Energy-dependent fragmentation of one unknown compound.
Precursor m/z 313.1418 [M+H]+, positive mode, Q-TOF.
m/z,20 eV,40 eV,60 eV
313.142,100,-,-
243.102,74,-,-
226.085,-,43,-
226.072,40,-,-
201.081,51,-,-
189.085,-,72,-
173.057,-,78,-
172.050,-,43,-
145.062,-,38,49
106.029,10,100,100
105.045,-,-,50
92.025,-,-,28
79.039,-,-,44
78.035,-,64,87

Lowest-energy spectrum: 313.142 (C15H17N6O2+) on top. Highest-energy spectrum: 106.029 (C6H4NO+) on top.
- Can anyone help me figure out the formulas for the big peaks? 243.102 C11H11N6O+, 172.050 C9H6N3O+, 106.029 C6H4NO+, 105.045 C6H5N2+, 92.025 C4H2N3+, 78.035 C5H4N+
- Formula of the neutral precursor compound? C15H16N6O2
- Deduced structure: CCCc1nc(Cn2cc(NC(=O)c3ccncc3)cn2)no1
